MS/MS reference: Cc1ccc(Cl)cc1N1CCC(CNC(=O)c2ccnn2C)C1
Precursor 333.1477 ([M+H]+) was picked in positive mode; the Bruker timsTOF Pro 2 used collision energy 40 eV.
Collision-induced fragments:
strong (>30%): 109.0404 [C5H5N2O+]
medium (5-30%): 154.0427 [C8H9ClN+] 206.0741 [C12H13ClN+] 208.0897 [C12H15ClN+]
weak (<5%): 83.0617 [C4H7N2+] 111.0563 [C5H7N2O+] 166.0424 [C9H9ClN+] 180.0582 [C10H11ClN+] 194.0743 [C11H13ClN+]
